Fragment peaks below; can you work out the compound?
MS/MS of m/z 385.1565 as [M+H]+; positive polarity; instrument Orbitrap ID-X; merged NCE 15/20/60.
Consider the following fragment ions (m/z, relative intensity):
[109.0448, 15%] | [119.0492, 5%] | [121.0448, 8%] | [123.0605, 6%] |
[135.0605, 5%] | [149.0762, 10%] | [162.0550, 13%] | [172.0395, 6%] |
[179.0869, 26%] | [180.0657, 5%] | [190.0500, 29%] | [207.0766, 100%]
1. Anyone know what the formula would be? C21H21FN2O4
2. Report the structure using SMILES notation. CC1Oc2c(cccc2C(=O)NC2(c3ccc(F)cc3)CCOCC2)NC1=O
